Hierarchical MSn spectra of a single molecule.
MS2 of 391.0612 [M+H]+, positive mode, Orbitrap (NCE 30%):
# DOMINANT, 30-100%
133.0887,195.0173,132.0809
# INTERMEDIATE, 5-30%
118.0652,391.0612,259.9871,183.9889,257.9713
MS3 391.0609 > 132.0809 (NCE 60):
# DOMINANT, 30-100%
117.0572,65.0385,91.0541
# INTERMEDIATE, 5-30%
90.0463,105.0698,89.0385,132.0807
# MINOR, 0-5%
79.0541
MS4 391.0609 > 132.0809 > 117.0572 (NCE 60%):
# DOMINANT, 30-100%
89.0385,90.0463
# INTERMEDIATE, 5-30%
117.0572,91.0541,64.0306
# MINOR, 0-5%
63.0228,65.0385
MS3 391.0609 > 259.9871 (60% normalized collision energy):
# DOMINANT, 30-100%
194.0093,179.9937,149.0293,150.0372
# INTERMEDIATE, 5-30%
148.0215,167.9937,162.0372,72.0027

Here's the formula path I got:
C18H19N2O2S3+ -(C9H9NO2S3)-> C9H10N+ -(CH3)-> C8H7N+
C18H19N2O2S3+ -(C9H9N)-> C9H10NO2S3+
State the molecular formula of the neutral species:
C18H18N2O2S3
Class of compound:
Organoheterocyclic compounds > Indoles and derivatives
Best-matching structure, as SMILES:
CC1Cc2ccccc2N1S(=O)(=O)c1cc(-c2nc(C)cs2)sc1C
